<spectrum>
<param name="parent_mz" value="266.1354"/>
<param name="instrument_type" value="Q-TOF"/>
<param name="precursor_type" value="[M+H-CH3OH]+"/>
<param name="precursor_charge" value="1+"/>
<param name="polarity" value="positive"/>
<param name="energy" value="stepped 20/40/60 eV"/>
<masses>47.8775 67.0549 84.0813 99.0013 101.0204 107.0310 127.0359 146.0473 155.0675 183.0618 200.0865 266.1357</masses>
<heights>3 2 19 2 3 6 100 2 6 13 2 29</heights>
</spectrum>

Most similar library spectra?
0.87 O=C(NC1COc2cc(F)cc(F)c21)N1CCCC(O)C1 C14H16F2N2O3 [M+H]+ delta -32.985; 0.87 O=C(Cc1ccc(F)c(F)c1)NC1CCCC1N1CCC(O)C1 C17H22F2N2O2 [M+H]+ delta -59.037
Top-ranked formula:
C16H21F2NO2
Determine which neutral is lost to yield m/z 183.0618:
C5H9N
Detected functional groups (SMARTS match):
amide, methoxy, benzene ring, aryl fluoride
Tentative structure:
COCC1CCC1NC(=O)CCCc1cc(F)ccc1F
